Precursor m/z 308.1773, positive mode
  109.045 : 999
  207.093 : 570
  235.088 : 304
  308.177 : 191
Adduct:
[M+H]+
exact_mass_neutral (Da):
307.1696
Based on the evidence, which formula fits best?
C16H22FN3O2
Formula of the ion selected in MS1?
C16H23FN3O2+
Peak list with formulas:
235.088 C12H12FN2O2+, 207.093 C11H12FN2O+, 109.045 C7H6F+
Structurally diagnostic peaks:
109.045 = fluorobenzyl
Common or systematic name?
2-{3-[(4-FLUOROPHENYL)METHYL]-2-OXOIMIDAZOLIDIN-1-YL}-N-(2-METHYLPROPYL)ACETAMIDE
Inferred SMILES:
CC(C)CNC(=O)CN1CCN(Cc2ccc(F)cc2)C1=O
MS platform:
Orbitrap ID-X
CE:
NCE 15/20/30/60 merged
